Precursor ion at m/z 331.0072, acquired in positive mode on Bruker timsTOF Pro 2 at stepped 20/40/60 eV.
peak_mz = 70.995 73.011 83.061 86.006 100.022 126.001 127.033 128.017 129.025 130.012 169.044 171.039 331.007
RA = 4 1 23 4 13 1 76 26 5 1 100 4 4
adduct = [M+H]+
neutral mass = 329.9997
formula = C13H12Cl2N2O2S
groups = amide; benzene ring; thiazole; aryl chloride
smiles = CC(=O)N(C)c1nc(COc2ccc(Cl)c(Cl)c2)cs1
